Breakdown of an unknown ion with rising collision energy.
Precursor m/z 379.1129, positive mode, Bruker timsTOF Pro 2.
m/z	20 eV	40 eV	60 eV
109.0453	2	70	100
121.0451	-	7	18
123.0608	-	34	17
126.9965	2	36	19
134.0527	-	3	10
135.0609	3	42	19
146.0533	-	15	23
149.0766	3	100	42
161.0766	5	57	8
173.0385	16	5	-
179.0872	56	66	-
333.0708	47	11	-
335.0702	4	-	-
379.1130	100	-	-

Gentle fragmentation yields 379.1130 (C18H20FN2O4S+) as the main ion, while stronger fragmentation makes 109.0453 (C7H6F+) the main ion.
{"adduct": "[M+H]+", "fragments": "333.0708 C16H14FN2O3S+, 179.0872 C11H12FO+, 161.0766 C11H10F+, 149.0766 C10H10F+, 146.0533 C10H7F+, 135.0609 C9H8F+, 134.0527 C9H7F+, 126.9965 C4H3N2OS+", "formula": "C18H19FN2O4S", "smiles": "CCOC(=O)c1csc(NC(=O)C2(c3cccc(F)c3)CCOCC2)n1"}
